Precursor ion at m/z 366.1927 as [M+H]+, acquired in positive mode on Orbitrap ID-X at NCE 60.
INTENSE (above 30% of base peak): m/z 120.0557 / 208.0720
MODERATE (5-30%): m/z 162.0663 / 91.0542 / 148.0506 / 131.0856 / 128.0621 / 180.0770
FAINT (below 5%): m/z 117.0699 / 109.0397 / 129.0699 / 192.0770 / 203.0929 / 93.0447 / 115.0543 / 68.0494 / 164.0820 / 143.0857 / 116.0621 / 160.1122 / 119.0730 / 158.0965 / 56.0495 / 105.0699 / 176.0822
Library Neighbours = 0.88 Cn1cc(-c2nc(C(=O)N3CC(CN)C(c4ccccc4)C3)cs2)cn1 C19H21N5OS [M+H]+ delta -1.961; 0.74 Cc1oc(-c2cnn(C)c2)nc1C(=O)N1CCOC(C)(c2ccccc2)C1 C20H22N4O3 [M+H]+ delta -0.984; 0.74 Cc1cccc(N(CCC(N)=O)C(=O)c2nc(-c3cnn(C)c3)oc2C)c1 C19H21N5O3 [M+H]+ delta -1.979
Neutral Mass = 365.1852
Candidate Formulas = C20H23N5O2 (+0.7 ppm), C17H24FN5O3 (-2.4 ppm), C19H28ClN3O2 (-4.3 ppm), C17H29F2NO3S (+4.9 ppm); 23 CHNOPSFCl formulas within 5 ppm
Formula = C20H23N5O2
Precursor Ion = C20H24N5O2+
Smiles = Cc1oc(-c2cnn(C)c2)nc1C(=O)N1CC(CN)C(c2ccccc2)C1
